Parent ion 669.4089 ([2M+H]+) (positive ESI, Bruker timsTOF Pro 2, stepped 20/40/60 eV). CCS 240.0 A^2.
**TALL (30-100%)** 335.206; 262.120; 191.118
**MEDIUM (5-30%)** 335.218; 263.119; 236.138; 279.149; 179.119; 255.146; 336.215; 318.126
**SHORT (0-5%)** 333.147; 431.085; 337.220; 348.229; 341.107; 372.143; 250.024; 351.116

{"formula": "C17H26N4O3", "smiles": "Cc1ccc(C(=O)N(C)C)cc1NCC(=O)NC(=O)NC(C)(C)C"}
